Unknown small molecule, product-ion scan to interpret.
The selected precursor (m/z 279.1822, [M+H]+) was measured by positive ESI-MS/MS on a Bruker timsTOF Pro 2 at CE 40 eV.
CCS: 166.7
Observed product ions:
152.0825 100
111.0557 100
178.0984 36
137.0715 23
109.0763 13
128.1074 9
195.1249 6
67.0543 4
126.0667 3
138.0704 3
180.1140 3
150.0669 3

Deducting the [M+H]+ adduct from the precursor gives 279.1822 - 1.0073 = 278.1749 Da.
Mass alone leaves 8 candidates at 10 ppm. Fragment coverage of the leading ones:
C11H23FN4O3 -1.8 ppm, 4%
C14H22N4O2 +2.3 ppm, 99%
C9H23ClN8 +5.4 ppm, 58%
C11H26N4O2S -9.8 ppm, 5%
Scoring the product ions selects C14H22N4O2 (mass error +2.3 ppm, RDBE 6).
Annotated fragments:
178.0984 C9H12N3O+, loss of C5H11NO
152.0825 C7H10N3O+, loss of C7H13NO
137.0715 C7H9N2O+, loss of C7H14N2O
111.0557 C5H7N2O+, loss of C9H16N2O
109.0763 C6H9N2+, loss of C8H14N2O2
Structural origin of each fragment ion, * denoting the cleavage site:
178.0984 *CCN(CC*)c1cc(OC)ncn1
111.0557 *c1cc(OC)ncn1
On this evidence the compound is 4-methoxy-6-[4-(oxan-4-yl)piperazin-1-yl]pyrimidine (C14H22N4O2), SMILES COc1cc(N2CCN(C3CCOCC3)CC2)ncn1.
